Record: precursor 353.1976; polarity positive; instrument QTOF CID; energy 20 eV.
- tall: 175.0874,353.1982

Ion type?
[M+H]+
Neutral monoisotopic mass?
352.1899
Formulas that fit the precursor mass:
C20H24N4O2 (+1.1 ppm), C15H30FN2O4P (-6.8 ppm), C16H20N10 (+8.8 ppm), C17H34ClO3P (-8.8 ppm); 40 CHNOPSFCl formulas within 10 ppm
Neutral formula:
C20H24N4O2
Parent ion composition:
C20H25N4O2+
Compound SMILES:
O=C(c1cccnc1N1CCCC1)N1CCC(OCc2ccncc2)C1
